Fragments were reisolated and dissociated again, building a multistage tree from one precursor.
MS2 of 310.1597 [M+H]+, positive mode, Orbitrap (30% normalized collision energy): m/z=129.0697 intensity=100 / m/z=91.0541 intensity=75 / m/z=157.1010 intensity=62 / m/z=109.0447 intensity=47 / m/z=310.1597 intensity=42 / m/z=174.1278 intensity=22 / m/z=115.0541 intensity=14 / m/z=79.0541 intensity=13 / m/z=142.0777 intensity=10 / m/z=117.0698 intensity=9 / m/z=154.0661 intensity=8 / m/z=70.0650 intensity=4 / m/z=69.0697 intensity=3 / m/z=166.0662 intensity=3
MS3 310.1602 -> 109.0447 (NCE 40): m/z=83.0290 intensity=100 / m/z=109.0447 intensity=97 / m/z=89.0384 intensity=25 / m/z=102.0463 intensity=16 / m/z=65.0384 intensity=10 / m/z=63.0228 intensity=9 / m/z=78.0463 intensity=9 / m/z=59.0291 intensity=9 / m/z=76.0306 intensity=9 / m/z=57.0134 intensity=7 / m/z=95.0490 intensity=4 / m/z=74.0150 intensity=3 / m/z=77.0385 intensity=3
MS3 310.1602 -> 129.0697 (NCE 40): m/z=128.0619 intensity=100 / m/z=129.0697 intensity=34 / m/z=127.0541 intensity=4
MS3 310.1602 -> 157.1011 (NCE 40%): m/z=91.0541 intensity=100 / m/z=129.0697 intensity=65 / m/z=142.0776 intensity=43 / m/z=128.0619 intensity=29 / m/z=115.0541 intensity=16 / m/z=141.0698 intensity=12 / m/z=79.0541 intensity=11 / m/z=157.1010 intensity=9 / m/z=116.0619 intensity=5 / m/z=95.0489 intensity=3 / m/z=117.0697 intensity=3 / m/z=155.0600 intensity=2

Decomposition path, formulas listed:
C20H21FNO+ -(C13H15NO)-> C7H6F+
C20H21FNO+ -(C10H12FNO)-> C10H9+
C20H21FNO+ -(C8H8FNO)-> C12H13+
Formula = C20H20FNO
Smiles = O=C(Cc1ccc(F)cc1)N1CC2(CC(c3ccccc3)C2)C1
